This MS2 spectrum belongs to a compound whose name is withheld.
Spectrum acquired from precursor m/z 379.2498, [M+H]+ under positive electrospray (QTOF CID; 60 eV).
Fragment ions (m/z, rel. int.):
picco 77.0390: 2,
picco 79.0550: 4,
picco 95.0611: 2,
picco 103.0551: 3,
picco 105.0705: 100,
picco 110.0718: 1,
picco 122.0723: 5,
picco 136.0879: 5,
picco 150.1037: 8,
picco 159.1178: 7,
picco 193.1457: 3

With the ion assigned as [M+H]+, the free molecule has mass 379.2498 - 1.0073 = 378.2425.
Accurate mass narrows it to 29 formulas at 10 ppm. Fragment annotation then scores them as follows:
C23H30N4O +1.5 ppm, 100%
C20H31FN4O2 -1.5 ppm, 100%
C16H27FN10 +5.6 ppm, 100%
Explained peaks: C23H30N4O ties C16H27FN10. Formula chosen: C23H30N4O (+1.5 ppm, RDBE 11).
Working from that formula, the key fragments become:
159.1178 C12H15+, loss of C11H16N4O
150.1037 C8H12N3+, loss of C15H19NO
136.0879 C7H10N3+, loss of C16H21NO
122.0723 C6H8N3+, loss of C17H23NO
105.0705 C8H9+, loss of C15H22N4O
79.0550 C6H7+, loss of C17H24N4O
Pieces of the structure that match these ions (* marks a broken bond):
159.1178 *C1(c2cccc(C)c2)CCCC1
79.0550 *c1cccc(*)c1
Result: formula C23H30N4O, SMILES Cc1ccc(N2CCCN(C(=O)C3(c4cccc(C)c4)CCCC3)CC2)nn1
